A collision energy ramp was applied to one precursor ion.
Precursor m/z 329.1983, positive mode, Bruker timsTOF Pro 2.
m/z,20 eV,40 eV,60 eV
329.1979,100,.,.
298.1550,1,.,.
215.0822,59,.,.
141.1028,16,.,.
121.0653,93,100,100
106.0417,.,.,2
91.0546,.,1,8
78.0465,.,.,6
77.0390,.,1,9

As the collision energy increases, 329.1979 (C18H25N4O2+) gives way to 121.0653 (C8H9O+) as the dominant ion.
1. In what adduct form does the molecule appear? [M+H]+
2. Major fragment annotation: 215.0822 C12H11N2O2+, 141.1028 C7H13N2O+, 121.0653 C8H9O+
3. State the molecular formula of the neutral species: C18H24N4O2
4. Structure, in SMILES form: CNCC1CCN(C(=O)c2cnn(Cc3ccc(OC)cc3)c2)C1
5. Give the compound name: [(1-{1-[(4-methoxyphenyl)methyl]-1H-pyrazole-4-carbonyl}pyrrolidin-3-yl)methyl](methyl)amine
